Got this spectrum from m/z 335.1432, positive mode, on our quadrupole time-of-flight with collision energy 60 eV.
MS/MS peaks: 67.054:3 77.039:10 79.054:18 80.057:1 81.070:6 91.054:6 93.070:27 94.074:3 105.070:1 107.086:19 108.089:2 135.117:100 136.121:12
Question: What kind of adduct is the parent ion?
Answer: [M+H]+
Question: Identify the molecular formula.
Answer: C17H22N2O3S
Question: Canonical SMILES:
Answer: COC(=O)Cc1csc(NC(=O)C23CC4CC(CC(C4)C2)C3)n1
